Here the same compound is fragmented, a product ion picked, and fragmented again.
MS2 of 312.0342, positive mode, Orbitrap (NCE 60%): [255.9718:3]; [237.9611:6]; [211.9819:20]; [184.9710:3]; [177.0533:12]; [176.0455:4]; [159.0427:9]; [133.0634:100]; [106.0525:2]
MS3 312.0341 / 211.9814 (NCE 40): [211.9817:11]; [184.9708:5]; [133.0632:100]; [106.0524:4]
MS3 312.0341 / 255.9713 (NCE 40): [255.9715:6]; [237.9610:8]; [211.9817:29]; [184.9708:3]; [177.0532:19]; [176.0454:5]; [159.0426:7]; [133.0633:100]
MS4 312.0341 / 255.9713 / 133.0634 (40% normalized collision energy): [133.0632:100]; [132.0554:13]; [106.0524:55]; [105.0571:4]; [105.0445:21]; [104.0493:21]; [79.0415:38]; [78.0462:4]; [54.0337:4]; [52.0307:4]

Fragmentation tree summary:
C12H15BrN3O2+, minus C5H8O2 gives C7H7BrN3+
C12H15BrN3O2+, minus C4H8 gives C8H7BrN3O2+, minus CBrO2 gives C7H7N3+
1. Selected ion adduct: [M+H]+
2. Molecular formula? C12H14BrN3O2
3. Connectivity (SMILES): c1c(NC(=O)OC(C)(C)C)c(Br)cc2[nH]ncc12
